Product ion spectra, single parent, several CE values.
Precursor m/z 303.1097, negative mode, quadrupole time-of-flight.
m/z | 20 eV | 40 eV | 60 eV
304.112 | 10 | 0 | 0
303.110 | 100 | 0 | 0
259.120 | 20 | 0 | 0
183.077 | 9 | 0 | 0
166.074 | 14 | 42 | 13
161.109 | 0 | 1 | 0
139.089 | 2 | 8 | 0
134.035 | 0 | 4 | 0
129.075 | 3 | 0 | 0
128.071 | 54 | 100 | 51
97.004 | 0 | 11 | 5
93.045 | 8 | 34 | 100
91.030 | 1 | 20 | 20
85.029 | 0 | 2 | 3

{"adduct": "[M-H]-", "fragments": "259.120 C13H15N4O2-, 128.071 C6H10NO2-", "formula": "C14H16N4O4", "smiles": "C(C(=O)N1CCC(C)(C(=O)O)C1)n1nc2ccccn2c1=O"}
